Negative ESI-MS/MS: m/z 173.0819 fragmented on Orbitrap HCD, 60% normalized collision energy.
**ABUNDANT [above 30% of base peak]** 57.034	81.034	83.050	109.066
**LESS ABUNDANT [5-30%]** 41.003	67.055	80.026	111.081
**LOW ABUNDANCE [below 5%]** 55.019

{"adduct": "[M-H]-", "formula": "C8H14O4", "np_class": "Fatty acids > Fatty Acids and Conjugates > Dicarboxylic acids", "smiles": "O=C(O)CCCCCCC(=O)O", "name": "Octanedioic acid", "reported_from": "Stellaria dichotoma, Rhodiola sacra, Trichosanthes tricuspidata, among others"}
